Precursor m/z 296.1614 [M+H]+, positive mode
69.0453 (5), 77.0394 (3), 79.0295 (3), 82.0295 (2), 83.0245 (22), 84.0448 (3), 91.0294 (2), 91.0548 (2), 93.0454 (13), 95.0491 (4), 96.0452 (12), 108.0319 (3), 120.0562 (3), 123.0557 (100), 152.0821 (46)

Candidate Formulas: C14H21N3O4 (+3.1 ppm), C12H26FN3S2 (-3.7 ppm), C12H23F2N3OS (+3.8 ppm); 20 CHNOPSFCl formulas within 10 ppm
Formula: C14H21N3O4
Name: 3-[(4-methoxy-6-methylpyrimidin-2-yl)amino]-2-(oxan-4-yl)propanoic acid
Smiles: COc1cc(C)nc(NCC(C(=O)O)C2CCOCC2)n1
Instrument: Bruker timsTOF Pro 2
Collision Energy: 60 eV
Ccs: 168.0
